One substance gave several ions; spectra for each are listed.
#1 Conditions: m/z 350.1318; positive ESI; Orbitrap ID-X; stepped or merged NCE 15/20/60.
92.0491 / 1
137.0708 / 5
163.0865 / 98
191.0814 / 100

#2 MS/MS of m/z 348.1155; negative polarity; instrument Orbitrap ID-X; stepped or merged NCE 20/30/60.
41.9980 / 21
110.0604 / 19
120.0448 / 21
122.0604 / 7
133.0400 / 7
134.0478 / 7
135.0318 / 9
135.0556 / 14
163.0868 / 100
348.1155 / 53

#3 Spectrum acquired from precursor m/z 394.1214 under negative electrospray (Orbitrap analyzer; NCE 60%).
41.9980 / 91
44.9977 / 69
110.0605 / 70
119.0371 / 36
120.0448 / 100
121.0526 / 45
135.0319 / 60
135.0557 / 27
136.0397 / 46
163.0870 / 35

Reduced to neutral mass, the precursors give 349.1245 from 350.1318 as [M+H]+, 349.1228 from 348.1155 as [M-H]-, 349.1232 from 394.1214 as [M+HCOO]-.
Neutral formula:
C17H17F2N3O3
Give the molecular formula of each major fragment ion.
from the [M+HCOO]- precursor, 136.0397 C7H6NO2-; 135.0319 C7H5NO2-; 120.0448 C7H6NO-; 110.0605 C6H8NO-; 41.9980 CNO-
What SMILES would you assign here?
CC(C(=O)Nc1cccc(OC(F)F)c1)n1nc2c(cc1=O)CCC2
